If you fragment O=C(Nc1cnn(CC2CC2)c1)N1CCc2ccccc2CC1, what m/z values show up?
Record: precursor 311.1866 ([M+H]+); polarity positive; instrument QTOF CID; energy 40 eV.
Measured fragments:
30-100% | 110.0356,119.0862,122.0354,131.0862,148.1129,164.0823,174.0919
5-30% | 91.0546,116.0629,129.0705,257.1393
0-5% | 82.0407,115.0553,117.0702,146.0972,156.0822
Collision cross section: 181.5
